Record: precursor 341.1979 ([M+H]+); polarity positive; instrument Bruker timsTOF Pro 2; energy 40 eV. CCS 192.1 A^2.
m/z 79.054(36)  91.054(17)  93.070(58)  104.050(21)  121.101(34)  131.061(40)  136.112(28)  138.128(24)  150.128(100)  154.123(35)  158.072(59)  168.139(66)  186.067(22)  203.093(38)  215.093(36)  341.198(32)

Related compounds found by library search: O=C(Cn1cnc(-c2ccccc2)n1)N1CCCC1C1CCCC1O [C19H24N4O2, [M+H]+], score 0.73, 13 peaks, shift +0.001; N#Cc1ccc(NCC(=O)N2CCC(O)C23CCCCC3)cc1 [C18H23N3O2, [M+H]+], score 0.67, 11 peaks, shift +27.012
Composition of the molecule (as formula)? C19H24N4O2
Q: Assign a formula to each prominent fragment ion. 168.139 C10H18NO+; 158.072 C9H8N3+; 150.128 C10H16N+
Candidate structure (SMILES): O=C(Cn1cnc(-c2ccccc2)n1)N1CCC(O)(C2CCC2)CC1
